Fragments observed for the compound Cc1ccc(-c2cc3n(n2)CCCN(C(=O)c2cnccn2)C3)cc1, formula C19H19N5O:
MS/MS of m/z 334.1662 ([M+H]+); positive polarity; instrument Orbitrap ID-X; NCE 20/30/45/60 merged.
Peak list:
97.0396:28 107.0240:2[C5H3N2O+] 125.0345:20 128.0621:5 136.0506:5[C6H6N3O+] 143.0856:6 144.0808:7 162.0661:14[C8H8N3O+] 164.0818:3[C8H10N3O+] 171.0918:31[C11H11N2+] 173.1075:27[C11H13N2+] 176.0819:7[C9H10N3O+] 185.1075:8[C12H13N2+] 199.1230:42[C13H15N2+] 211.1232:5[C14H15N2+] 334.1664:100[C19H20N5O+]
